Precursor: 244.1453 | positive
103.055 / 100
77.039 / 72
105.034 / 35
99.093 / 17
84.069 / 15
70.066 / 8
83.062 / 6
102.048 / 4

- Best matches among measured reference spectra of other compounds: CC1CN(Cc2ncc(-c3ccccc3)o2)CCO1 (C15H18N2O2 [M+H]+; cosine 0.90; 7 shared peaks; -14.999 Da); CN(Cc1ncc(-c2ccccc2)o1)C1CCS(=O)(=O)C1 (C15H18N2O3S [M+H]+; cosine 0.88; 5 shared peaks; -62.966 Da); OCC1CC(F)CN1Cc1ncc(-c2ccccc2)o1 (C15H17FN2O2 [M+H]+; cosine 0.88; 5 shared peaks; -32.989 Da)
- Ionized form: [M+H]+
- Formula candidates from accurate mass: C6H19ClFN7 (+2.4 ppm), C12H22NO2P (-3.3 ppm), C14H17N3O (+3.5 ppm), C9H17F4N3 (+8.9 ppm), C7H14FN9 (+9.9 ppm); 8 CHNOPSFCl formulas within 10 ppm
- Which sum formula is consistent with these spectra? C14H17N3O
- What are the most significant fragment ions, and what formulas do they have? 99.093 C5H11N2+, 84.069 C4H8N2+, 77.039 C6H5+, 70.066 C4H8N+
- 2D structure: c1ccc(-c2cnc(CN3CCNCC3)o2)cc1
- Instrument: Bruker timsTOF Pro 2
- Which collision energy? 60 eV
- Collision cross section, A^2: 160.9
